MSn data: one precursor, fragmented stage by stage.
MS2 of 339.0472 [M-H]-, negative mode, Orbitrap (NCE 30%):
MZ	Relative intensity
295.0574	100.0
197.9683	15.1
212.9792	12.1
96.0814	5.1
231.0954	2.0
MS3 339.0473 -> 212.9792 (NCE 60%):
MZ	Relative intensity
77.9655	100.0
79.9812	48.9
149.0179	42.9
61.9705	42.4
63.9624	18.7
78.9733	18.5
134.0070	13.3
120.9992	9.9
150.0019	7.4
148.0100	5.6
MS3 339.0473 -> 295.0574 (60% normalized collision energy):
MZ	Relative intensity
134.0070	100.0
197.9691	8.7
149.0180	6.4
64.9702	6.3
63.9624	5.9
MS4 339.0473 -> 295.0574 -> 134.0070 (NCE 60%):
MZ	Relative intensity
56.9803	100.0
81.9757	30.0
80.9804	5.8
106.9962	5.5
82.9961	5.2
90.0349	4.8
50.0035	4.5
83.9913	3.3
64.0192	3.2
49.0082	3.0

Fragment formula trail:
C14H15N2O4S2- -(C7H10O2)-> C7H5N2O2S2-
C14H15N2O4S2- -(CO2)-> C13H15N2O2S2- -(C6H11NO2S)-> C7H4NS-
Predicted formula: C14H16N2O4S2
Annotation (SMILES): CCC1C(C(=O)O)CCN1S(=O)(=O)c1cnc2ccsc2c1
